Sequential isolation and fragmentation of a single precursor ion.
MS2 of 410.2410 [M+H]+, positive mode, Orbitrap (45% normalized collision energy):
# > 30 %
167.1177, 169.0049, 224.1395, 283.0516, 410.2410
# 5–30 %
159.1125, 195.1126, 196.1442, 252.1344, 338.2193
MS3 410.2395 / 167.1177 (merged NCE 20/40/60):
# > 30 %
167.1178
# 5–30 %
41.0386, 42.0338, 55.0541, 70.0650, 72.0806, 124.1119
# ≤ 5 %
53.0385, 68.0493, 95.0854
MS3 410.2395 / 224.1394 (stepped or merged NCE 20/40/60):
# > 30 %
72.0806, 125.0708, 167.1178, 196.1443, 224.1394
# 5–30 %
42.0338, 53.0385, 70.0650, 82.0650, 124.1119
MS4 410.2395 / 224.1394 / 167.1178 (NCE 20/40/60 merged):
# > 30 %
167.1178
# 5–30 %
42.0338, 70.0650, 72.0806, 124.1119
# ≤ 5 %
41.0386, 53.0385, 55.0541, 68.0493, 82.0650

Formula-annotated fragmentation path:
C19H32N5O5+, minus C10H17N3O4 gives C9H15N2O+
C19H32N5O5+, minus C8H14N2O3 gives C11H18N3O2+, minus C2H3NO gives C9H15N2O+
Determine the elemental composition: C19H31N5O5
Propose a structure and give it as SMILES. CCCN1CCC2(CC1)NC(=O)N(CC(=O)N1CCN(C(=O)OCC)CC1)C2=O
